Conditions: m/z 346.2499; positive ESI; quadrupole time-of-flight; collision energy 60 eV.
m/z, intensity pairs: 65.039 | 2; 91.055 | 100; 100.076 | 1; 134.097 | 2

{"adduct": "[M+H]+", "formula": "C20H31N3O2", "diagnostic_ions": "91.055 = benzyl/tropylium", "smiles": "CN(CC(=O)N1CCCC(CN2CCOCC2)C1)Cc1ccccc1", "name": "2-[benzyl(methyl)amino]-1-[(3R)-3-[(morpholin-4-yl)methyl]piperidin-1-yl]ethan-1-one"}
